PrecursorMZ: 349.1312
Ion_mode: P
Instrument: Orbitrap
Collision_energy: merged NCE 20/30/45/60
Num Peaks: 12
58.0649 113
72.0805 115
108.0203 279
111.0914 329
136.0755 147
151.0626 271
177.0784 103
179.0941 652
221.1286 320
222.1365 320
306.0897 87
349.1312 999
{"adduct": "[M+H]+", "precursor_ion": "C18H22ClN2O3+", "fragments": "222.1365 C12H18N2O2+; 221.1286 C12H17N2O2+; 136.0755 C8H10NO+; 111.0914 C6H11N2+; 72.0805 C4H10N+", "formula": "C18H21ClN2O3", "smiles": "CCN1CCN(C(=O)c2ccc(COc3cccc(Cl)c3)o2)CC1", "name": "1-{5-[(3-chlorophenoxy)methyl]-2-furoyl}-4-ethylpiperazine"}
